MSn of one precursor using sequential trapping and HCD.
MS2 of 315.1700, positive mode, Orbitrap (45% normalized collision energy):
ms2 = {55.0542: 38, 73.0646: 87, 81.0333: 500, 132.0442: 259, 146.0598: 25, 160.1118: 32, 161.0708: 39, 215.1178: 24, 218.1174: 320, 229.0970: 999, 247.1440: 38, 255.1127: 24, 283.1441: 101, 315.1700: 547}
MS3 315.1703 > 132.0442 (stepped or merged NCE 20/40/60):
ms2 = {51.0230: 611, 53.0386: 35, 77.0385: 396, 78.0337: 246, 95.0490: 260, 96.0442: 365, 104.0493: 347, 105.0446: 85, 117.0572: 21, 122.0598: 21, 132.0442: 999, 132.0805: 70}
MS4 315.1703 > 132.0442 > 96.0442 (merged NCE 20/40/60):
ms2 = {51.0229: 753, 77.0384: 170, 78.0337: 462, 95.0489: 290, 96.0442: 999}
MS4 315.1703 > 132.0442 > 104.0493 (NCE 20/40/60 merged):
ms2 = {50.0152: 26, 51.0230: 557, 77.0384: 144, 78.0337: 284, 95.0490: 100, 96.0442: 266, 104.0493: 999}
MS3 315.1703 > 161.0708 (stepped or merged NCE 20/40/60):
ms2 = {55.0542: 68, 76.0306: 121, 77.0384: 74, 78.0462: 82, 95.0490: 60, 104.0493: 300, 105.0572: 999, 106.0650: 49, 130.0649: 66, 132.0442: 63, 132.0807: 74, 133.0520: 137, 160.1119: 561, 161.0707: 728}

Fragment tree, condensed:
C18H23N2O3+ -(C10H17NO2)-> C8H6NO+ -(C3)-> C5H6NO+
C18H23N2O3+ -(C10H17NO2)-> C8H6NO+ -(CO)-> C7H6N+
C18H23N2O3+ -(C9H14O2)-> C9H9N2O+
Q: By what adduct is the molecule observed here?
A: [M+H]+
Q: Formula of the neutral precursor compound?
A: C18H22N2O3
Q: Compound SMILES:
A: COC1CCN(c2ccc(C(=O)NCc3ccco3)cc2)CC1
